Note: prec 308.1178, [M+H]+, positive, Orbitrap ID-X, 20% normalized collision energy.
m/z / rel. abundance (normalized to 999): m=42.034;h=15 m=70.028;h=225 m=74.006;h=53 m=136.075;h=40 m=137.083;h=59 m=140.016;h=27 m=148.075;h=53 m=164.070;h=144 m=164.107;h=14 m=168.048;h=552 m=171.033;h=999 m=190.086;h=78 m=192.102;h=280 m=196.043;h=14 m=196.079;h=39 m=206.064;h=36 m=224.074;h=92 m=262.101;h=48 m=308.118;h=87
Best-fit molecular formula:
C13H17N5O2S
Structural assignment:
C(=O)(Nc1ccc(OCC)cc1)C(C)Sc1nnnn1C
